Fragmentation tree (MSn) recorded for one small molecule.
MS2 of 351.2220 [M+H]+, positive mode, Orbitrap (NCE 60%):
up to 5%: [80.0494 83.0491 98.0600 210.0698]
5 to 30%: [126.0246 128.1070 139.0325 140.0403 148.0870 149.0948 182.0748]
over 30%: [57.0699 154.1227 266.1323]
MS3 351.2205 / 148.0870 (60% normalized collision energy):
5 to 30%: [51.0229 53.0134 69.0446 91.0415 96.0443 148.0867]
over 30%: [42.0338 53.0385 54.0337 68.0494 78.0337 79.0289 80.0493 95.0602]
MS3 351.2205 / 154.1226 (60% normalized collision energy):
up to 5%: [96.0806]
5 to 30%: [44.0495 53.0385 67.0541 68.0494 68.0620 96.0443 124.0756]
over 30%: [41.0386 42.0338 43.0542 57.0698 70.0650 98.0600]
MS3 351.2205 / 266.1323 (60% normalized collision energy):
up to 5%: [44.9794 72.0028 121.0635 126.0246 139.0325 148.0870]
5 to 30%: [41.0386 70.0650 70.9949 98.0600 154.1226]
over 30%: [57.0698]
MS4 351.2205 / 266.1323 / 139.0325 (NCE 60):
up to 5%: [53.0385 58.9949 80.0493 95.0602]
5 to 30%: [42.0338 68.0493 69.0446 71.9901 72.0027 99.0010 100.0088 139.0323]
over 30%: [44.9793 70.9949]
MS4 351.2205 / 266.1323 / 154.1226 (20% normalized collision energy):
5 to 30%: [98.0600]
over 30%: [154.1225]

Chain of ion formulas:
C18H31N4OS+, minus C9H15N3S gives C9H16NO+
C18H31N4OS+, minus C5H11N gives C13H20N3OS+, minus C7H13NO gives C6H7N2S+
C18H31N4OS+, minus C5H11N gives C13H20N3OS+, minus C4H4N2S gives C9H16NO+
Question: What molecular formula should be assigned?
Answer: C18H30N4OS
Question: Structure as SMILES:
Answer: CC(C)(C)C(=O)N1CCN(c2nc(CN3CCCCC3)cs2)CC1
Question: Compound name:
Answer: 2,2-DIMETHYL-1-(4-{4-[(PIPERIDIN-1-YL)METHYL]-1,3-THIAZOL-2-YL}PIPERAZIN-1-YL)PROPAN-1-ONE
